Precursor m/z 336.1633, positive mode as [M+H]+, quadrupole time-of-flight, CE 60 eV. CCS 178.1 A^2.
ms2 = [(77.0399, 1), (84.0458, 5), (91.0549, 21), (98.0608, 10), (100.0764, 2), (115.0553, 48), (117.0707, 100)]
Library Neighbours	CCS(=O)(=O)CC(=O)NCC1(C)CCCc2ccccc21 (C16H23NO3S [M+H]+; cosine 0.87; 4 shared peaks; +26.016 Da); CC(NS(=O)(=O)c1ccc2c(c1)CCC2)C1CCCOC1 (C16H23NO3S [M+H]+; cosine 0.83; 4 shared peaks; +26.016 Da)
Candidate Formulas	C18H25NO3S (+1.5 ppm), C10H21N7O6 (+2.1 ppm), C13H25F4NO2S (+5.4 ppm), C17H28Cl2FN (-6.7 ppm), C15H29NO3S2 (-8.5 ppm); 38 CHNOPSFCl formulas within 10 ppm
Formula	C18H25NO3S
Fragments	117.0707 C9H9+, 115.0553 C9H7+, 91.0549 C7H7+
Smiles	CC(C)(C)S(=O)(=O)CC(=O)N(C1CC1)C1CCc2ccccc21
